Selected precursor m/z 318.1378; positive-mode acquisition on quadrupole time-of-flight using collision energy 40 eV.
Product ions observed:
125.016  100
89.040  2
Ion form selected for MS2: [M+H]+. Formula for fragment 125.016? C7H6Cl+. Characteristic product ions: 125.016 = chlorobenzyl. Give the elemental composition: C17H20ClN3O. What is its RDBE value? 9. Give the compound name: N-[(4-chlorophenyl)methyl]-N-[2-(dimethylamino)ethyl]pyridine-4-carboxamide. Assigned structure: CN(C)CCN(Cc1ccc(Cl)cc1)C(=O)c1ccncc1.
